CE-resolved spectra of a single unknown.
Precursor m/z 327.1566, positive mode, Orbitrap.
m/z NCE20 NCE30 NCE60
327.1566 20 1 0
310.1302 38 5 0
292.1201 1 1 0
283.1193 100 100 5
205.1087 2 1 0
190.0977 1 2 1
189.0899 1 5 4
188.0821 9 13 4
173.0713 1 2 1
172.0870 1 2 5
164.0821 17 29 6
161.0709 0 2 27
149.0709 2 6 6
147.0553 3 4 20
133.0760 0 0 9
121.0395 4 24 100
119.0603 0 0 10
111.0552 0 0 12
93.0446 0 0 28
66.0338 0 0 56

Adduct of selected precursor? [M+H]+. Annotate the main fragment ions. 310.1302 C16H16N5O2+, 188.0821 C10H10N3O+, 164.0821 C8H10N3O+, 161.0709 C9H9N2O+, 147.0553 C8H7N2O+, 121.0395 C6H5N2O+, 119.0603 C7H7N2+, 111.0552 C5H7N2O+. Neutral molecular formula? C16H18N6O2. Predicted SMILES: Cc1ncncc1C(=O)N1CCN(c2ncccc2C(N)=O)CC1.
